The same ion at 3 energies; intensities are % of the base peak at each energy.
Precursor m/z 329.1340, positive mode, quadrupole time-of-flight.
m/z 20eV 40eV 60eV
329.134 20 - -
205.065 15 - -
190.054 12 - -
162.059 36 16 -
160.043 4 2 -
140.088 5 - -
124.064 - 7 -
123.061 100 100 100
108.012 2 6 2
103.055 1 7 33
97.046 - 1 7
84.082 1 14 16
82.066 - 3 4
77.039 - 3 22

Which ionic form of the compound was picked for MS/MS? [M+H]+
MS2 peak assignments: 190.054 C7H12NO3S+; 162.059 C6H12NO2S+; 123.061 C8H8F+; 84.082 C5H10N+
Write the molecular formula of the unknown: C15H21FN2O3S
Give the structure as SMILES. Cc1ccc(CNC(=O)C2CCN(S(C)(=O)=O)CC2)cc1F
Identified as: N-[(3-fluoro-4-methylphenyl)methyl]-1-methanesulfonylpiperidine-4-carboxamide
